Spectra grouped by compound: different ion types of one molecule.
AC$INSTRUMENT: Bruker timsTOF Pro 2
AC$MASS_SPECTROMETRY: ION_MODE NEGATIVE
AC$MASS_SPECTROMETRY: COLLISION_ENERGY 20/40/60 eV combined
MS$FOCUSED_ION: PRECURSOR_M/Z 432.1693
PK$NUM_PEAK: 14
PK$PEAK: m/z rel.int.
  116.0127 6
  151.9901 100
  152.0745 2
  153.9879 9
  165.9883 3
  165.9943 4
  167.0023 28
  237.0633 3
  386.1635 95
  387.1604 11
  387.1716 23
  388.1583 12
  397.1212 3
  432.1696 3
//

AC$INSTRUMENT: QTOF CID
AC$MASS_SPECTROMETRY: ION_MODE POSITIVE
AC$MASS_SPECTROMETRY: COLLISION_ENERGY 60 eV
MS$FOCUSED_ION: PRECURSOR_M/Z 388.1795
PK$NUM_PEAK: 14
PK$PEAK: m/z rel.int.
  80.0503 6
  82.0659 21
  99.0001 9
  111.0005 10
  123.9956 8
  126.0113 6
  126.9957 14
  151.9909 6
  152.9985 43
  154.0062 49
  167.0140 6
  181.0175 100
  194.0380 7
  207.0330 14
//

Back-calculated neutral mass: 387.1711 from 432.1693 as [M+HCOO]-; 387.1722 from 388.1795 as [M+H]+.
formula	C21H26ClN3O2
fragments	from the [M+H]+ precursor, 207.0330 C10H8ClN2O+, 181.0175 C8H6ClN2O+, 154.0062 C7H5ClNO+, 123.9956 C6H3ClN+, 82.0659 C5H8N+
smiles	O=C(NCC(C1CC1)C1CC1)C1CCN(c2noc3ccc(Cl)cc23)CC1
